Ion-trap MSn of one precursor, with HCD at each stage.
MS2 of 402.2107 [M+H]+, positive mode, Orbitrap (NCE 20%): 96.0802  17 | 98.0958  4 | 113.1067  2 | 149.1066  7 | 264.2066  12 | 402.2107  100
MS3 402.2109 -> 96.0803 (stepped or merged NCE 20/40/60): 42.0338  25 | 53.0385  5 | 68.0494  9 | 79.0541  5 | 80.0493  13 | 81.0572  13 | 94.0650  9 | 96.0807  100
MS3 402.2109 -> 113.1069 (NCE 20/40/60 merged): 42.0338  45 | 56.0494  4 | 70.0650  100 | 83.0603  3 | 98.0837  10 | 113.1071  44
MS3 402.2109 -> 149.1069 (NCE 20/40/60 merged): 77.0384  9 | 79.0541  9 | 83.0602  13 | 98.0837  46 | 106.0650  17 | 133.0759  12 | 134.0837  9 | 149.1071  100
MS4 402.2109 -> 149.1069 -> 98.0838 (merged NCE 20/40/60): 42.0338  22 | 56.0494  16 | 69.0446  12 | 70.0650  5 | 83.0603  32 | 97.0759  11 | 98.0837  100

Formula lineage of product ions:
C18H27F3N5O2+ -(C12H17F3N4O2)-> C6H10N+
C18H27F3N5O2+ -(C12H14F3N3O2)-> C6H13N2+
C18H27F3N5O2+ -(C9H14F3N3O2)-> C9H13N2+ -(C4H3)-> C5H10N2+
Which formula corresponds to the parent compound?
C18H26F3N5O2
SMILES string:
c1(C(F)(F)F)nnc(CN2CCC(OCC#CCN3CCN(C)CC3)CC2)o1
